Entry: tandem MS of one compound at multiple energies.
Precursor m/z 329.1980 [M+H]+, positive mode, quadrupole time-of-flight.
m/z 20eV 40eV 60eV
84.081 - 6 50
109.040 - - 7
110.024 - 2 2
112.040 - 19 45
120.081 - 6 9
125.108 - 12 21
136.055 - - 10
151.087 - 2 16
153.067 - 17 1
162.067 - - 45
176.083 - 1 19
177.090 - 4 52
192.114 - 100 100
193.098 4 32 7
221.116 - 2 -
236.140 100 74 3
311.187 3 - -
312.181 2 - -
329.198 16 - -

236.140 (C12H18N3O2+) dominates at low energy and 192.114 (C10H14N3O+) at high energy.
{"fragments": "236.140 C12H18N3O2+; 193.098 C10H13N2O2+; 192.114 C10H14N3O+; 176.083 C9H10N3O+; 162.067 C8H8N3O+; 151.087 C8H11N2O+; 125.108 C7H13N2+", "formula": "C18H24N4O2", "smiles": "Cc1nc(C(C)(C)C)[nH]c(=O)c1C(=O)NCCNc1ccccc1", "name": "2-tert-butyl-4-methyl-6-oxo-N-[2-(phenylamino)ethyl]-1,6-dihydropyrimidine-5-carboxamide"}
